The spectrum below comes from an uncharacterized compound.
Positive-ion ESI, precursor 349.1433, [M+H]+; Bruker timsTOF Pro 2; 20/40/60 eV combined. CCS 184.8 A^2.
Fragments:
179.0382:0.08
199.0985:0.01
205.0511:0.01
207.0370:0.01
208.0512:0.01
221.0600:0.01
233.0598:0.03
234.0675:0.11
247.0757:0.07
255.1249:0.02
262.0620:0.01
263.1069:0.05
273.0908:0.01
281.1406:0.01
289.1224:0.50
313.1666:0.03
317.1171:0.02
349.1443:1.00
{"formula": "C17H21ClN4O2", "smiles": "COC(C)C(=O)Nc1cc(-c2nnc3n2CCCCC3)ccc1Cl"}
